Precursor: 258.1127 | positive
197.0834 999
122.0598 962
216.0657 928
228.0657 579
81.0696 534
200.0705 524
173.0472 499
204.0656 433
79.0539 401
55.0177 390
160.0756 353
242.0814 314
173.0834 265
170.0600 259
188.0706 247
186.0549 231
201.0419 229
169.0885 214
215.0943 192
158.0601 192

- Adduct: [M+H]+
- Neutral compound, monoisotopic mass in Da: 257.1052
- Possible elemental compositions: C15H15NO3 (+0.9 ppm), C8H15N7OS (-1.8 ppm), C10H18F3NOS (-2.7 ppm), C12H16FNO4 (-3.5 ppm); 12 CHNOPSFCl formulas within 5 ppm
- What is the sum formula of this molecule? C15H15NO3
- State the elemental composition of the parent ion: C15H16NO3+
- What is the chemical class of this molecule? Organoheterocyclic compounds > Quinolines and derivatives > Quinolones and derivatives
- Structural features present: methoxy; benzene ring; pyridine
- What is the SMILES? COc1ccc2[nH]c(=O)c3c(c2c1)OC(C)(C)C=C3
- Chemical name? Haplamine
- Known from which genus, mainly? Haplophyllum
- Instrument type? Orbitrap ID-X
- Energy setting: 60% (normalized)
